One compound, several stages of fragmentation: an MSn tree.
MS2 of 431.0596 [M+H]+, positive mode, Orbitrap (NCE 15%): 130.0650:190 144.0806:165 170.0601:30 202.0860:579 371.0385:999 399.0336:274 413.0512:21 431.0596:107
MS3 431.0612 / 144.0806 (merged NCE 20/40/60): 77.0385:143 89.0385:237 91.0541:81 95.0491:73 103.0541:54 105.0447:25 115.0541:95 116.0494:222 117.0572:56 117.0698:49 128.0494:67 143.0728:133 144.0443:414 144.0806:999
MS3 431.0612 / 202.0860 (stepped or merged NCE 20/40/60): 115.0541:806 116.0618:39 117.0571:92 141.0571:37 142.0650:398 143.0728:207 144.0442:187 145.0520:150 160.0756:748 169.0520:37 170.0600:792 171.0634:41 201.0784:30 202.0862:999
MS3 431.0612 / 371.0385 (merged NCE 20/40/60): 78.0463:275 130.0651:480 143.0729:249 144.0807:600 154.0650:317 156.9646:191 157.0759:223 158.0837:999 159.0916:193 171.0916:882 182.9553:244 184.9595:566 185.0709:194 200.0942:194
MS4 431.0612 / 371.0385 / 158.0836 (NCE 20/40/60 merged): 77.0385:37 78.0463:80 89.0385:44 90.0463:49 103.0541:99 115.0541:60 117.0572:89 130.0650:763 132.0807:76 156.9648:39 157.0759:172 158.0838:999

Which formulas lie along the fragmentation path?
C20H20BrN2O4+, minus C10H10BrNO4 gives C10H10N+
C20H20BrN2O4+, minus C8H8BrNO2 gives C12H12NO2+
C20H20BrN2O4+, minus C2H4O2 gives C18H16BrN2O2+, minus C8H6BrO2 gives C10H10N2+
So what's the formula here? C20H19BrN2O4. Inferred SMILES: COC(=O)C(Cc1c[nH]c2ccccc12)NC(=O)COc1ccc(Br)cc1.
